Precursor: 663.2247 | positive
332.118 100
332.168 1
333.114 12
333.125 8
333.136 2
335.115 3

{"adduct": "[2M+H]+", "formula": "C15H17N5O2S", "precursor_ion": "C30H35N10O4S2+", "fragments": "332.118 C15H18N5O2S+", "instrument": "Bruker timsTOF Pro 2", "collision_energy": "20 eV", "ccs": "248.1"}
